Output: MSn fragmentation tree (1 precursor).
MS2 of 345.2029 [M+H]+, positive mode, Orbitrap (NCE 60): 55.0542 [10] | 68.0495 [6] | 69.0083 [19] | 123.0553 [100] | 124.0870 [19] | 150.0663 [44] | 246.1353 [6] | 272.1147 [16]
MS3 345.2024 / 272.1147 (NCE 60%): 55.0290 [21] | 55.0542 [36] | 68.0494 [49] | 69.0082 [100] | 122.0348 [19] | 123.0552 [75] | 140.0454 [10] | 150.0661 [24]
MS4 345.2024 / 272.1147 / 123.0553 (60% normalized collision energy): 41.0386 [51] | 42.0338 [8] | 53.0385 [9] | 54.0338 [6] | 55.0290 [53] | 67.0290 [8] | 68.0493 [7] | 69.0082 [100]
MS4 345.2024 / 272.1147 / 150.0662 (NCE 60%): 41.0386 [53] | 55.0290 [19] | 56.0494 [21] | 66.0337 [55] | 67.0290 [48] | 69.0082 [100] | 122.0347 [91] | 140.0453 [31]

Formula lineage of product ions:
C17H25N6O2+, minus C4H11N gives C13H14N5O2+, minus C7H7N3O gives C6H7N2O+
C17H25N6O2+, minus C4H11N gives C13H14N5O2+, minus C6H6N2O gives C7H8N3O+
Formula	C17H24N6O2
Smiles	Cc1nc(-n2nc(C3CC3)cc2NC(=O)NC(C)(C)C)[nH]c(=O)c1C
